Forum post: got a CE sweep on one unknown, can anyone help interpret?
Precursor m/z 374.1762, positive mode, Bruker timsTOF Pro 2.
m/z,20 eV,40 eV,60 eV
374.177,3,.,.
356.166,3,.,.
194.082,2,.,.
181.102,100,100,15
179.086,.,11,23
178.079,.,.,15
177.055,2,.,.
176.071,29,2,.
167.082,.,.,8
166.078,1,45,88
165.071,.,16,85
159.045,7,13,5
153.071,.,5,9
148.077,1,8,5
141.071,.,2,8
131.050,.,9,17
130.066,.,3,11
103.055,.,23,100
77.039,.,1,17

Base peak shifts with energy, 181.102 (C14H13+) first, then 103.055 (C8H7+) at the top of the ramp.
Adduct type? [M+H]+
Major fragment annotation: 181.102 C14H13+; 179.086 C14H11+; 178.079 C14H10+; 176.071 C10H10NO2+; 159.045 C10H7O2+; 131.050 C9H7O+; 130.066 C9H8N+; 103.055 C8H7+
Which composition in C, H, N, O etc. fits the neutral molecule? C24H23NO3
Canonical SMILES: O=C(CCc1ccccc1C(=O)O)NC(Cc1ccccc1)c1ccccc1
